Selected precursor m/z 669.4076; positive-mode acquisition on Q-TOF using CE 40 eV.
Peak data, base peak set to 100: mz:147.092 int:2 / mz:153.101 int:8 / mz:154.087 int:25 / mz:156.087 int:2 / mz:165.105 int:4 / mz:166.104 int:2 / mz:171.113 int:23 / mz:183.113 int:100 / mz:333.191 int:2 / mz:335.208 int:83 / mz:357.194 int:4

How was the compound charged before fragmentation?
[2M+H]+
Suggest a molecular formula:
C17H26N4O3
Sum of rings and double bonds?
7
Detected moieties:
alcohol; urea; pyrrolidine; pyrazole
SMILES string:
C1CCOC(c2cn[nH]c2)C1CNC(=O)N1CCC2CCC(O)C21
